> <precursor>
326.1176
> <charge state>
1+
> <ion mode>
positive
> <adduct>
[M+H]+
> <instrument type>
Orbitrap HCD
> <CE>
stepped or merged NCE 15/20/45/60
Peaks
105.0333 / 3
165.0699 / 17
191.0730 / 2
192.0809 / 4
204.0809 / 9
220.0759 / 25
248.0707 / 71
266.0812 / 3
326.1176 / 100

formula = C22H15NO2
smiles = O=C(c1ccccc1)c1c(-c2ccccc2)[nH]c2ccccc2c1=O
